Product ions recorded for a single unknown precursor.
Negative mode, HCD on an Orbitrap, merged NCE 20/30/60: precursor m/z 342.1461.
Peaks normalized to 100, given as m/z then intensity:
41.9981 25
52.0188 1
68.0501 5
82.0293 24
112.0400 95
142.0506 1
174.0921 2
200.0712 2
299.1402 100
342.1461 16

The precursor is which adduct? [M-H]-
Mass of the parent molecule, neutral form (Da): 343.1532
Diagnostic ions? 41.9981 = cyanate
Neutral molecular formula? C18H21N3O4
What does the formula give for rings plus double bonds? 10
Proposed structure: c1c(C(=O)NCc2cn(CCO)c(=O)[nH]c2=O)ccc2c1CCCC2
